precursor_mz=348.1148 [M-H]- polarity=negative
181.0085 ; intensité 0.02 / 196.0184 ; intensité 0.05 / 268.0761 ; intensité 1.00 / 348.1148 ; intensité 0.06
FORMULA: C15H19N5O3S
GROUPS: alcohol; aniline nitrogen; nitrile; sulfonamide; benzene ring; pyrazole
SMILES: CC(C)(O)CNS(=O)(=O)c1ccc(C#N)cc1NCc1ccn[nH]1
INSTRUMENT: Orbitrap ID-X
COLLISION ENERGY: NCE 30%
